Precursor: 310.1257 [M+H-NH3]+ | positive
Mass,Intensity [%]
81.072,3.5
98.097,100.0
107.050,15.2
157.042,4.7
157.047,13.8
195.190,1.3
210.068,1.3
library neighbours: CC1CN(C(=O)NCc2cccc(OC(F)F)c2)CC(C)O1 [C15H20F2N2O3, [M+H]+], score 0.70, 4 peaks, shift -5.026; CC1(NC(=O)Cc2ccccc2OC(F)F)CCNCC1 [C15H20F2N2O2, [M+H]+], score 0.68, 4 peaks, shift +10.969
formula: C16H20F2N2O3
fragments: 157.047 C8H7F2O+; 107.050 C7H7O+; 98.097 C6H12N+
diagnostic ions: 107.050 = hydroxybenzyl
smiles: NC(=O)C1(NC(=O)Cc2ccc(OC(F)F)cc2)CCCCC1
instrument: Bruker timsTOF Pro 2
collision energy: 40 eV
ccs: 168.2
